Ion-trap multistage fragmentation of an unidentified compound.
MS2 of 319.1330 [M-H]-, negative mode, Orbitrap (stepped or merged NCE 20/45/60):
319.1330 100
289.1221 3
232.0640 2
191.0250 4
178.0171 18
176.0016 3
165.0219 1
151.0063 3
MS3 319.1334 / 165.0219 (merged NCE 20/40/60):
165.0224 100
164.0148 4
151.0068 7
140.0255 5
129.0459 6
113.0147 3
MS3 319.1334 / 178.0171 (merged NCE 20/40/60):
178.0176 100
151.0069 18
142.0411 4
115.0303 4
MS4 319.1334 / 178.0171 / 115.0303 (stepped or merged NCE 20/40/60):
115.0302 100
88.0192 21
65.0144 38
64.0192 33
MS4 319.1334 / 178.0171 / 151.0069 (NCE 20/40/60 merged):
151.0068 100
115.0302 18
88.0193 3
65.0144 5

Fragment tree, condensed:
C16H20ClN4O-, minus C8H14N2O gives C8H6ClN2-
C16H20ClN4O-, minus C8H15NO gives C8H5ClN3-, minus CHN gives C7H4ClN2-
Formula: C16H21ClN4O
Smiles: Clc1ccc2c(NCCCCN3CCOCC3)ncnc2c1
